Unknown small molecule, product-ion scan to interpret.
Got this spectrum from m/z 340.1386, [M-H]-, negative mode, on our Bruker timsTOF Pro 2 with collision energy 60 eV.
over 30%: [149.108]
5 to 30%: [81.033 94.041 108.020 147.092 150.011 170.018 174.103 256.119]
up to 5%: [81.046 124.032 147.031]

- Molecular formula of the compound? C15H18F3N5O
- Please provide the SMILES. C(F)(F)(F)Cn1ccc(NC(=O)c2cc(C3CCCCC3)n[nH]2)n1
- Compound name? 3-cyclohexyl-N-[1-(2,2,2-trifluoroethyl)-1H-pyrazol-3-yl]-1H-pyrazole-5-carboxamide
